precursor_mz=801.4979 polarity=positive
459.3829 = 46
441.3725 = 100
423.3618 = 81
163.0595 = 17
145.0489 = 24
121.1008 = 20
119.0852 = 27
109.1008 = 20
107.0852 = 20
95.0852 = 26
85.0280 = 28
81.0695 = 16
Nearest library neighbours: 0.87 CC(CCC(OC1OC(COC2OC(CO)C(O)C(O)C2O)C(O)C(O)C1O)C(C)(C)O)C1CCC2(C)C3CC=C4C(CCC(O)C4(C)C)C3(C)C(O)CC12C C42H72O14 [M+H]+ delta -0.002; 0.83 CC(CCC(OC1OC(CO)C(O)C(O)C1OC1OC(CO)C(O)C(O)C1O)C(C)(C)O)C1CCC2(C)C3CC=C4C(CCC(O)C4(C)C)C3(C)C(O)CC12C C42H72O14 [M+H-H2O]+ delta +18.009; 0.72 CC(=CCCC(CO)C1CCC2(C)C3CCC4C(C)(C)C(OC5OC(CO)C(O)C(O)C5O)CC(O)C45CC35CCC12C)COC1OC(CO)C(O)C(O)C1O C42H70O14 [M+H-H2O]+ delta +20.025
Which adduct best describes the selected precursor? [M+H]+
Neutral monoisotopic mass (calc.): 800.4922
Molecular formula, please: C42H72O14
What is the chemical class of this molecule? Lipids and lipid-like molecules > Steroids and steroid derivatives > Steroidal glycosides
Molecular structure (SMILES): CC(CCC(O)C(C)(C)O)C1CCC2(C)C3CC=C4C(CCC(OC5OC(COC6OC(CO)C(O)C(O)C6O)C(O)C(O)C5O)C4(C)C)C3(C)C(O)CC12C
Name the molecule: Mogroside II-A2
Instrument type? Orbitrap ID-X
CE: NCE 15/20/60 merged
